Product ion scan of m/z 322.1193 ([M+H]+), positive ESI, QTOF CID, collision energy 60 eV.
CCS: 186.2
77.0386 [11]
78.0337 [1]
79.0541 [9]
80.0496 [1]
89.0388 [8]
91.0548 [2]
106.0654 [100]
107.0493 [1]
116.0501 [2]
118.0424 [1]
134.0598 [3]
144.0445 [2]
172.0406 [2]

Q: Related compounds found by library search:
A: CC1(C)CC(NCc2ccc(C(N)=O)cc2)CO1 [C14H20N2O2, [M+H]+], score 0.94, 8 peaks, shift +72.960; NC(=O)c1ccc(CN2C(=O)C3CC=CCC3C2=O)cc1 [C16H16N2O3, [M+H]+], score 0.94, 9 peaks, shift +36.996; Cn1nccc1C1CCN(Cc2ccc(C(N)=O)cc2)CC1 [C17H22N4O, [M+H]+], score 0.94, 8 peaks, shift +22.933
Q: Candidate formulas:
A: C18H15N3O3 (+2.1 ppm), C16H20NO4P (-3.0 ppm), C17H20ClNO3 (-3.6 ppm), C15H19N3O3S (-8.4 ppm); 52 CHNOPSFCl formulas within 10 ppm
Q: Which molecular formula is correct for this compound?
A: C18H15N3O3
Q: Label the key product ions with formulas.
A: 106.0654 C7H8N+; 89.0388 C7H5+; 79.0541 C6H7+; 77.0386 C6H5+
Q: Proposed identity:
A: N-[(4-carbamoylphenyl)methyl]-4-(1,3-oxazol-5-yl)benzamide
Q: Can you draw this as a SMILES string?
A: NC(=O)c1ccc(CNC(=O)c2ccc(-c3cnco3)cc2)cc1
